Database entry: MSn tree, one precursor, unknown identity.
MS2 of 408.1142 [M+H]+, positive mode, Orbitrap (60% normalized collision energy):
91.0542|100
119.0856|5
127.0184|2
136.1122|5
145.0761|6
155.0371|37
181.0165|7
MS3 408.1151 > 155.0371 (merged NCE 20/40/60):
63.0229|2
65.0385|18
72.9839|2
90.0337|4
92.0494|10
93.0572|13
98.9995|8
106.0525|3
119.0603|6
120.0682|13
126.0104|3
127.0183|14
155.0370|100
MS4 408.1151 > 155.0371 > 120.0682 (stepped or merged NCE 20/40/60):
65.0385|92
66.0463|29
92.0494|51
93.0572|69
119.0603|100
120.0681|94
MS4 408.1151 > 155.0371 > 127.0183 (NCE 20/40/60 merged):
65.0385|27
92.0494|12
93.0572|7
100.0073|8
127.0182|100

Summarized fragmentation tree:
C19H23ClN3O3S+ -(C12H15NO3S)-> C7H8ClN2+ -(Cl)-> C7H8N2+
C19H23ClN3O3S+ -(C12H15NO3S)-> C7H8ClN2+ -(CH2N)-> C6H6ClN+
1. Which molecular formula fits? C19H22ClN3O3S
2. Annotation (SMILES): O=C(NCCCc1ccccc1)Nc1ccc(Cl)c(N2CCCS2(=O)=O)c1
